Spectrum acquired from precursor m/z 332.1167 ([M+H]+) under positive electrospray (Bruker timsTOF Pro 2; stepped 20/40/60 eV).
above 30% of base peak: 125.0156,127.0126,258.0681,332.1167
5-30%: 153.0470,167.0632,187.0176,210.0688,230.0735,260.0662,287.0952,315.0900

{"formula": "C17H18ClN3O2", "smiles": "O=C(N)c1ccc(C(=O)NCC(C)(C)c2cccc(Cl)c2)cn1"}
